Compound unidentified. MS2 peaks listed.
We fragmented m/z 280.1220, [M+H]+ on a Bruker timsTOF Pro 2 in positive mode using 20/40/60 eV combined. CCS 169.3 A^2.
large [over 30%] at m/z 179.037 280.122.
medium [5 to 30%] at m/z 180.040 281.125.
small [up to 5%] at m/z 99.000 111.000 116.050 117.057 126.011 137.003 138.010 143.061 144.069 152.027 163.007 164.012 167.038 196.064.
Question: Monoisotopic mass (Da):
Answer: 279.1138
Question: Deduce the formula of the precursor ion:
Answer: C14H19ClN3O+
Question: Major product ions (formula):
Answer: 196.064 C9H11ClN3+; 179.037 C9H8ClN2+; 144.069 C9H8N2+
Question: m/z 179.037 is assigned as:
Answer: C9H8ClN2+
Question: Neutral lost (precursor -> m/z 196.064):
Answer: C5H8O
Question: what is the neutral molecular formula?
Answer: C14H18ClN3O
Question: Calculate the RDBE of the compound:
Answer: 7
Question: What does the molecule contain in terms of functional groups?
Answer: amide, benzene ring, imidazole, aryl chloride
Question: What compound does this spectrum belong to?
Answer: N-[(5-chloro-1-methyl-1H-1,3-benzodiazol-2-yl)methyl]-2,2-dimethylpropanamide
Question: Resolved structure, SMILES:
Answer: Cn1c(CNC(=O)C(C)(C)C)nc2cc(Cl)ccc21
